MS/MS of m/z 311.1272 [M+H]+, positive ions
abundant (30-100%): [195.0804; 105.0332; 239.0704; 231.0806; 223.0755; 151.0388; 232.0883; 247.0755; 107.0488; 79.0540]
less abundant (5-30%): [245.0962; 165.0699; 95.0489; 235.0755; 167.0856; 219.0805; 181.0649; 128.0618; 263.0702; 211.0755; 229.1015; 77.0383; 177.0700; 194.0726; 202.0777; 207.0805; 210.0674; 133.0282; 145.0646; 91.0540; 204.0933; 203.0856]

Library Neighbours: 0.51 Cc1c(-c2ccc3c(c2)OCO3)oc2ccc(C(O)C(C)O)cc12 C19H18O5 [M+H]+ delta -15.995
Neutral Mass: 310.1205
Candidate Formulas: C19H18O4 (-1.9 ppm), C10H20FN4O4P (-2.2 ppm), C11H20ClFN4O3 (-2.8 ppm), C12H23FN2O2S2 (+4.6 ppm); 23 CHNOPSFCl formulas within 5 ppm
Formula: C19H18O4
Class: Phenanthrols
Groups: ketone; phenol; alcohol; benzene ring
Smiles: CC1Cc2ccc3c(c2C(O)C1)C(=O)c1cccc(O)c1C3O
Instrument: Orbitrap ID-X
Collision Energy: 60% (normalized)
